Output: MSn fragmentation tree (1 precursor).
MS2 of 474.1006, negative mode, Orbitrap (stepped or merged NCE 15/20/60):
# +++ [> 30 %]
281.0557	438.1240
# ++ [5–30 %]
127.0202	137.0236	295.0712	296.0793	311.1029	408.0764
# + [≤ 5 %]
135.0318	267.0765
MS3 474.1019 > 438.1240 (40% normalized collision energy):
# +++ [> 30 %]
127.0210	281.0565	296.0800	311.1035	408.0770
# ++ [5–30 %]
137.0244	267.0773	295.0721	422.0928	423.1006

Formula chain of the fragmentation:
C21H21ClN5O4S- -(ClH)-> C21H20N5O4S-
Q: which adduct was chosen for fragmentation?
[M+Cl]-
What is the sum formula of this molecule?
C21H21N5O4S
Top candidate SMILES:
O=C(Nc1ccc(-c2nn3c(CC)nnc3s2)cc1)c1cc(OC)c(OC)c(OC)c1
